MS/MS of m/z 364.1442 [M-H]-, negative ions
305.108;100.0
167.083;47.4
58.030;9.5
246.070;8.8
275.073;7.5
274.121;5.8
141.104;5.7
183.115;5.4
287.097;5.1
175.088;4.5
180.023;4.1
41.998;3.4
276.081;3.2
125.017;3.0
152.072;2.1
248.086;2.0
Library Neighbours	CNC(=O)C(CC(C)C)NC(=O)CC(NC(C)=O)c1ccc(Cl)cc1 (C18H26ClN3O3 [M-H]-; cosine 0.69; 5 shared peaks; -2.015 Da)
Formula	C18H24ClN3O3
Fragments	305.108 C16H18ClN2O2-; 246.070 C14H13ClNO-; 167.083 C8H11N2O2-; 141.104 C7H13N2O-; 58.030 C2H4NO-
Smiles	CNC(=O)C1(NC(=O)CC(NC(C)=O)c2ccc(Cl)cc2)CCCC1
Instrument	Orbitrap ID-X
Collision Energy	NCE 30
